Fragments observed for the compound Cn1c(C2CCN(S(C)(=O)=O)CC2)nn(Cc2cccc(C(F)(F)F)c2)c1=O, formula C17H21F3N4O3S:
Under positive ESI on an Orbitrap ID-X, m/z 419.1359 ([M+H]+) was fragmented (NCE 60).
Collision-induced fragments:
data <- data.frame(masses = c(80.0493, 81.0571, 109.0447, 141.0510, 159.0416, 179.0930),
  heights = c(53, 33, 56, 68, 999, 39),
  annotation = c("C5H6N+", NA, "C7H6F+", "C8H7F2+", "C8H6F3+", "C8H11N4O+"))
